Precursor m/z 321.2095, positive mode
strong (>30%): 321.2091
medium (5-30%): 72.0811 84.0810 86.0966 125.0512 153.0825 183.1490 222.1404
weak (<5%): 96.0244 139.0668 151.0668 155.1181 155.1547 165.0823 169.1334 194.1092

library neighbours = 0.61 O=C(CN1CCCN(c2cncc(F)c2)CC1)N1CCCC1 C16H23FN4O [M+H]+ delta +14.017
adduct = [M+H]+
formula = C17H25FN4O
fragments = 222.1404 C12H17FN3+, 183.1490 C10H19N2O+, 153.0825 C8H10FN2+, 125.0512 C6H6FN2+, 96.0244 C5H3FN+, 86.0966 C5H12N+, 84.0810 C5H10N+, 72.0811 C4H10N+
smiles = CC(C)N1CCC(N2CCCN(c3cncc(F)c3)CC2)C1=O
name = 3-[4-(5-fluoropyridin-3-yl)-1,4-diazepan-1-yl]-1-(propan-2-yl)pyrrolidin-2-one
instrument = Bruker timsTOF Pro 2
collision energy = stepped 20/40/60 eV
ccs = 173.8
